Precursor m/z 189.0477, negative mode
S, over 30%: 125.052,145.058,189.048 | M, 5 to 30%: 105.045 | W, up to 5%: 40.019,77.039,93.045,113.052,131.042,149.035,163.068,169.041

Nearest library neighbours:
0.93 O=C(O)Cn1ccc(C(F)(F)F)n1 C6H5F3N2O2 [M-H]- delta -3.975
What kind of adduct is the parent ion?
[M-H]-
Which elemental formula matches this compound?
C7H8F2N2O2
Parent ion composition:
C7H7F2N2O2-
Fragmentation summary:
145.058 C6H7F2N2-, 125.052 C6H6FN2-, 105.045 C6H5N2-
Name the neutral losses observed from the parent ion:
CO2 (carbon dioxide) to 145.058
Structure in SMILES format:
Cc1cc(C(F)F)n(CC(=O)O)n1
Instrument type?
Orbitrap ID-X
CE:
NCE 15%
